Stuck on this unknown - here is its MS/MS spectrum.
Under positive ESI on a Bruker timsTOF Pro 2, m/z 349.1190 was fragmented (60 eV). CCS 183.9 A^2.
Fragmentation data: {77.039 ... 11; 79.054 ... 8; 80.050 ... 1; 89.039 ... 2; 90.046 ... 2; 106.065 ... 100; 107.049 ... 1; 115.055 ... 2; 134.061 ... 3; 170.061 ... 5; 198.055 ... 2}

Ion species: [M+H]+. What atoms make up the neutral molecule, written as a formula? C20H16N2O4. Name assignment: (4-carbamoylphenyl)methyl 2-phenoxypyridine-3-carboxylate. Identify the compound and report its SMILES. NC(=O)c1ccc(COC(=O)c2cccnc2Oc2ccccc2)cc1.
